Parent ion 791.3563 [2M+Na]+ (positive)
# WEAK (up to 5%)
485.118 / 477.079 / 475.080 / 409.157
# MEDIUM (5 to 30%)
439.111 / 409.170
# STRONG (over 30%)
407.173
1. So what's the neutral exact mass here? 384.1831
2. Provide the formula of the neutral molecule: C17H28N4O4S
3. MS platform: Bruker timsTOF Pro 2
4. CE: 20 eV
5. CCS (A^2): 268.2
